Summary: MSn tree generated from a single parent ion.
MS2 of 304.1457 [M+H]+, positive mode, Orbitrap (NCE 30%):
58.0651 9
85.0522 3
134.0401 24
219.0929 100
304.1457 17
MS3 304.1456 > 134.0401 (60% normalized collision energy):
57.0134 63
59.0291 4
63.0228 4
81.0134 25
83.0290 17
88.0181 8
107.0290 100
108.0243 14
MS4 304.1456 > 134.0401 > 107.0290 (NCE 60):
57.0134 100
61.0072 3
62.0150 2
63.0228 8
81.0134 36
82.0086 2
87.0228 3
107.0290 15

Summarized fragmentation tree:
C16H19FN3O2+ -(C8H14N2O2)-> C8H5FN+ -(CHN)-> C7H4F+
Chemical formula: C16H18FN3O2
Compound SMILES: c1cc(CN2CCOC(C(=O)NC3CC3)C2)c(F)cc1C#N
